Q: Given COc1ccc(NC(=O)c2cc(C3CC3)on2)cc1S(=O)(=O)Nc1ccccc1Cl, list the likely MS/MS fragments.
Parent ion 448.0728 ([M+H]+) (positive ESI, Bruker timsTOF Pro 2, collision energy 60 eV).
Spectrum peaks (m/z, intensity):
184.063;0.14 | 181.076;0.08 | 170.084;0.08 | 169.076;0.13 | 168.069;0.08 | 156.069;0.15 | 155.061;0.10 | 154.065;0.08 | 149.048;0.09 | 143.061;0.08 | 136.040;1.00 | 127.019;0.42 | 120.044;0.17 | 119.037;0.11 | 92.049;0.20 | 91.041;0.08 | 90.034;0.12 | 77.039;0.10 | 69.034;0.24
CCS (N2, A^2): 213.1
